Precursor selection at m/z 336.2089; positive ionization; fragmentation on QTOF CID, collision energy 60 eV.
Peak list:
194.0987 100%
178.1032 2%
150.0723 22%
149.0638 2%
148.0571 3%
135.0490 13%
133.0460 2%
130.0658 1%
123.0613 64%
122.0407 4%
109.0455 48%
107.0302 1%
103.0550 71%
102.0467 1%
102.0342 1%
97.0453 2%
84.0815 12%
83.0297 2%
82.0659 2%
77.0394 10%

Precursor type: [M+H]+
Which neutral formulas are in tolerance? C11H26FN9S (+0.1 ppm), C18H26FN3O2 (+2.1 ppm), C16H34NO2PS (-9.4 ppm), C23H26FN (-9.9 ppm); 22 CHNOPSFCl formulas within 10 ppm
Best-fit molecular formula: C18H26FN3O2
What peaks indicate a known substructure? 109.0455 = fluorobenzyl; 84.0815 = tetrahydropyridinium (piperidine type)
Translate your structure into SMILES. CNC1CCCN(C(=O)C(c2ccccc2F)N2CCOCC2)C1
